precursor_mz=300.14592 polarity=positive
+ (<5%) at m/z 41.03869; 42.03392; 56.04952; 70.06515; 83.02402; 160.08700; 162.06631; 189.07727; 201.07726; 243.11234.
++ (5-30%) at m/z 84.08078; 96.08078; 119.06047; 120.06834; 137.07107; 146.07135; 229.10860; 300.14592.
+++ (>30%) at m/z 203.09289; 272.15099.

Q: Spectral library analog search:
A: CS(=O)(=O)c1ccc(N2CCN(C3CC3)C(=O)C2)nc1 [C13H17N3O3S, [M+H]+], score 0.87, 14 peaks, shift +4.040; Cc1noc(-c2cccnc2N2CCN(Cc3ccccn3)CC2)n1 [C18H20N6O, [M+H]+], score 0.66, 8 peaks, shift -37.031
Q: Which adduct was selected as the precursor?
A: [M+H]+
Q: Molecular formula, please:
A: C15H17N5O2
Q: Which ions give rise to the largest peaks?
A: 272.15099 C14H18N5O+; 203.09289 C10H11N4O+; 137.07107 C7H9N2O+; 120.06834 C7H8N2+; 84.08078 C5H10N+
Q: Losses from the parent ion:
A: CO (carbon monoxide) to 272.15099
Q: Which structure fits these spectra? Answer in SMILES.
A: Cc1noc(-c2ccc(N3CCN(C4CC4)C(=O)C3)nc2)n1
Q: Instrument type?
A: Orbitrap ID-X
Q: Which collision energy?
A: NCE 20/30/60 merged
